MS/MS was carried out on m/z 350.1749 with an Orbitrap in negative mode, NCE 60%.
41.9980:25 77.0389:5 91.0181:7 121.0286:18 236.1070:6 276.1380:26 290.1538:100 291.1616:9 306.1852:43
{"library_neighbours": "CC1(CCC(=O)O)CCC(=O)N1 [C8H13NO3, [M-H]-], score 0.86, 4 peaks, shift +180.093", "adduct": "[M-H]-", "neutral_mass": "351.1834", "formula": "C22H25NO3", "fragments": "306.1852 C21H24NO-; 290.1538 C20H20NO-; 276.1380 C19H18NO-; 121.0286 C7H5O2-; 41.9980 CNO-", "rdbe": "11", "name": "Tamibarotene", "smiles": "CC1(C)CCC(C)(C)c2cc(NC(=O)c3ccc(C(=O)O)cc3)ccc21"}
